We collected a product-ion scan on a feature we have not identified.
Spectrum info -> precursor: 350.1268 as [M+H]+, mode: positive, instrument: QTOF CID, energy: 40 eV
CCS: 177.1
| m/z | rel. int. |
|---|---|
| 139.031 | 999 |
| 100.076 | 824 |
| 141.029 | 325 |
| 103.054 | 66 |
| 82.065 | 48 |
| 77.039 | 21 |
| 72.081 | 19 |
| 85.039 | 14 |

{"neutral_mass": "349.1193", "precursor_ion": "C17H21ClN3O3+", "fragments": "139.031 C8H8Cl+; 103.054 C8H7+; 100.076 C5H10NO+", "diagnostic_ions": "100.076 = methylene-morpholinium, 77.039 = phenyl", "formula": "C17H20ClN3O3", "rdbe": "9", "groups": "amide; benzene ring; morpholine; aryl chloride", "smiles": "Cc1noc(C2C(C)OCCN2C(=O)Cc2cccc(C)c2Cl)n1"}
